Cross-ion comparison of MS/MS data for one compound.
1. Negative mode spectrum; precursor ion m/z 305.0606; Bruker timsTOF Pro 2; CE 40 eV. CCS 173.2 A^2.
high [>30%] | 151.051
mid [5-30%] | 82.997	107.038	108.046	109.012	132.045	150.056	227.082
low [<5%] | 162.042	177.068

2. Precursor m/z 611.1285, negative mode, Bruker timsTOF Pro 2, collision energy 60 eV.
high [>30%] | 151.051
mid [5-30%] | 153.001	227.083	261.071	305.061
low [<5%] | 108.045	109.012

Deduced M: 306.0679 from 305.0606 as [M-H]-; 306.0679 from 611.1285 as [2M-H]-.
{"formula": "C14H14N2O4S", "fragments": "from the [M-H]- precursor, 151.051 C7H7N2O2-, 150.056 C8H8NO2-, 109.012 C6H5S-, 108.046 C6H6NO-, 82.997 C4H3S-", "smiles": "Cn1cc(C(=O)NC(CC(=O)O)c2cccs2)ccc1=O", "name": "3-[(1-methyl-6-oxo-1,6-dihydropyridin-3-yl)formamido]-3-(thiophen-2-yl)propanoic acid"}
